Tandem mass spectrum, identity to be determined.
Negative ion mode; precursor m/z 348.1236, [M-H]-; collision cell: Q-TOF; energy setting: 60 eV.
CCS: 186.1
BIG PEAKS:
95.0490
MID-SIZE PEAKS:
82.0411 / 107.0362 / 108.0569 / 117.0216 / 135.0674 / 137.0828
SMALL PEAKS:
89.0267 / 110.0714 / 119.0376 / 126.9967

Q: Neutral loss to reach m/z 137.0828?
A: C10H10ClNO2
Q: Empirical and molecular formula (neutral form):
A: C16H20ClN5O2
Q: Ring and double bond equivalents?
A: 9
Q: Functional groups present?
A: urea; benzene ring; aryl chloride
Q: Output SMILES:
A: CCOc1cc(Cl)ccc1CNC(=O)N1CCn2nc(C)nc2C1
Q: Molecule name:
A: N-[(4-chloro-2-ethoxyphenyl)methyl]-2-methyl-5H,6H,7H,8H-[1,2,4]triazolo[1,5-a]pyrazine-7-carboxamide
